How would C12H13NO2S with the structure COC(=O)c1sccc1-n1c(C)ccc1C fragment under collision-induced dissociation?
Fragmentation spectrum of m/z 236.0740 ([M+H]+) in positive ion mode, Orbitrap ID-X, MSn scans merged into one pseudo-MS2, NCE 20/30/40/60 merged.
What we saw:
89.039 6
91.054 6
116.049 4
117.057 5
134.019 3
160.022 50
161.029 4
176.053 49
186.037 5
189.024 83
204.048 100
236.074 14
